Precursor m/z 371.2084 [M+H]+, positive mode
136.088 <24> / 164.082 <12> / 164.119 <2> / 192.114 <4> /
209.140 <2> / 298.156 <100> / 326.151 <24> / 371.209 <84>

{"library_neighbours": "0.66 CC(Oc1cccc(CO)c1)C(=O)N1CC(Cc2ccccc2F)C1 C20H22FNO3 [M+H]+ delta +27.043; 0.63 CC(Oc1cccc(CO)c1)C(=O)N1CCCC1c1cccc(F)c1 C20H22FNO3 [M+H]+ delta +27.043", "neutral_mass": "370.2005", "formula": "C20H26N4O3", "smiles": "c1cc(C)ccc1OCCC(=O)N1CCc2c(cnn2C)C1C(=O)N(C)C", "instrument": "Bruker timsTOF Pro 2", "collision_energy": "20 eV", "ccs": "186.6"}
